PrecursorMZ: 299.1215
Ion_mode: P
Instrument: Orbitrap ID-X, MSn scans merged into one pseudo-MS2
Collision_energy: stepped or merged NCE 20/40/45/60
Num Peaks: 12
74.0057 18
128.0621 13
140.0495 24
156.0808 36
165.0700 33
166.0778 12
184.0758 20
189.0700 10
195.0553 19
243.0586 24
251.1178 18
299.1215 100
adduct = [M+H]+
neutral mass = 298.1140
formula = C17H18N2OS
class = Diazanaphthalenes
smiles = CSc1nc(=O)c2c([nH]1)-c1ccccc1CC21CCCC1
